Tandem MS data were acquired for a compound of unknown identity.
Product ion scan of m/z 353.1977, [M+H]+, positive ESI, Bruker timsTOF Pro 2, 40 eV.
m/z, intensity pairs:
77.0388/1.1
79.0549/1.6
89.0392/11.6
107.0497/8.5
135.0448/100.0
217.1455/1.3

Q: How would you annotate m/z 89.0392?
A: C7H5+
Q: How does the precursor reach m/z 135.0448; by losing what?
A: C12H18N4
Q: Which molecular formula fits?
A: C20H24N4O2
Q: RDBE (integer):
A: 11
Q: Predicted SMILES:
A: O=C(c1ccc(CO)cc1)N1CC(c2nc(C3CC3)n[nH]2)C(C2CC2)C1
